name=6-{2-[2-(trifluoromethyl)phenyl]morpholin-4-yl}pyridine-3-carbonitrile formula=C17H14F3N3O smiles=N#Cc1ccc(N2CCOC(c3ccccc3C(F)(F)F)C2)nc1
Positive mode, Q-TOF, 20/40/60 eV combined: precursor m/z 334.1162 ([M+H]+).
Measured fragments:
334.117 100 = C17H15F3N3O+
146.072 55 = C8H8N3+
103.030 33
316.106 15 = C17H13F3N3+
119.061 14 = C7H7N2+
230.072 13
250.078 13 = C15H9FN3+
256.088 11
232.088 11
314.111 11 = C17H14F2N3O+
294.104 10 = C17H13FN3O+
274.096 8 = C17H12N3O+
120.057 8
147.070 7
144.056 6
Ion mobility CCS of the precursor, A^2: 173.3
